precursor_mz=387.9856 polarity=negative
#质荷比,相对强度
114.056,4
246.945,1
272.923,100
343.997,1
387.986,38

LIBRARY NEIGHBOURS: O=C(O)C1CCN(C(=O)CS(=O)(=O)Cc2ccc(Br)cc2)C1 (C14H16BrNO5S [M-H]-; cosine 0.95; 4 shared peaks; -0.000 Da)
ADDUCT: [M-H]-
NEUTRAL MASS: 388.9933
FORMULA: C14H16BrNO5S
FRAGMENTS: 272.923 C9H6BrO3S-, 114.056 C5H8NO2-
GROUPS: carboxylic acid; amide; sulfone; benzene ring; pyrrolidine; aryl bromide
SMILES: O=C(O)C1CCN(C(=O)CS(=O)(=O)Cc2cccc(Br)c2)C1
INSTRUMENT: Bruker timsTOF Pro 2
COLLISION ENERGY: 20 eV
CCS: 176.7
